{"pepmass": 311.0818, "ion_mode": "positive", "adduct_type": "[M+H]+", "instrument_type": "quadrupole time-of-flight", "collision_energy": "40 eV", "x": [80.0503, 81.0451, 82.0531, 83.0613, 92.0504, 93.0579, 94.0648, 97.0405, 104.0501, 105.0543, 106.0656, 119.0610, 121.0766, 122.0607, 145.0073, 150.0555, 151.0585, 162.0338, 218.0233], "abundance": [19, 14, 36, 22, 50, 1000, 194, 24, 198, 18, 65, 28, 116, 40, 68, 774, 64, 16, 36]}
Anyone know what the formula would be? C12H14N4O4S. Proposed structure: Cn1nccc1S(=O)(=O)NC(Cc1ccncc1)C(=O)O.
